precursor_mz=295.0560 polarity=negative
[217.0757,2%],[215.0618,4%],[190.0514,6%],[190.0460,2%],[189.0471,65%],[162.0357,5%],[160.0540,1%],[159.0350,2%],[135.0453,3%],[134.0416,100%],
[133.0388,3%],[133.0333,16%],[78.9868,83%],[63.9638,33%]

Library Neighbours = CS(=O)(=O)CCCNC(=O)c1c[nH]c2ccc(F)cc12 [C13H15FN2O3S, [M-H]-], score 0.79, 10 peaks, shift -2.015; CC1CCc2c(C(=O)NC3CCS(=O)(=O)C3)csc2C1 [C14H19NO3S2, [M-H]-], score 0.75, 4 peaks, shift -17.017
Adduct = [M-H]-
Neutral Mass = 296.0631
Candidate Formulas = C13H13FN2O3S (+0.6 ppm), C9H12N8S2 (+2.2 ppm), C16H9F5 (+2.8 ppm), C8H13F5N2O2S (+5.0 ppm), C9H12F3N4O2P (-5.8 ppm); 60 CHNOPSFCl formulas within 10 ppm
Formula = C13H13FN2O3S
Precursor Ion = C13H12FN2O3S-
Smiles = CS(=O)(=O)C1CN(C(=O)c2cc3c(F)cccc3[nH]2)C1
Instrument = Bruker timsTOF Pro 2
Collision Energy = 40 eV
Ccs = 165.3
